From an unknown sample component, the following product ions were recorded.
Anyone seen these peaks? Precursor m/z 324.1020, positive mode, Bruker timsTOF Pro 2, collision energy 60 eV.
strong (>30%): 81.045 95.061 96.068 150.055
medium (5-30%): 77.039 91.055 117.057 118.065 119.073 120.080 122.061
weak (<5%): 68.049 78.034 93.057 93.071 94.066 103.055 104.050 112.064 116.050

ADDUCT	[M+H]+
PRECURSOR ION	C14H18N3O4S+
FORMULA	C14H17N3O4S
SMILES	CCc1ccc(C(=O)O)cc1NS(=O)(=O)c1cnc(C)n1C
